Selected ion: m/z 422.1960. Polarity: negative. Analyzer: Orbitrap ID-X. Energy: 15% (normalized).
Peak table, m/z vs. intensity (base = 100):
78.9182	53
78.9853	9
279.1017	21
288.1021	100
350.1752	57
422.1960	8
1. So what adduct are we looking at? [M-H]-
2. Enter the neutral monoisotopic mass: 423.2046
3. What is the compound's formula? C25H29NO5
4. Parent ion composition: C25H28NO5-
5. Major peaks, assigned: 350.1752 C22H24NO3-, 288.1021 C19H14NO2-, 279.1017 C18H15O3-
6. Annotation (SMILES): c1cccc(Cc2c(C)c3c(OC(C)C(=O)NCCCOC)cc(C)cc3oc2=O)c1
